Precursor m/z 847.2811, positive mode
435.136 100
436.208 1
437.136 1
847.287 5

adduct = [2M+Na]+
neutral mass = 412.1457
formula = C22H24N2O4S
precursor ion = C44H48N4NaO8S2+
rdbe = 12
instrument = Bruker timsTOF Pro 2
collision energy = 20 eV
ccs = 283.0
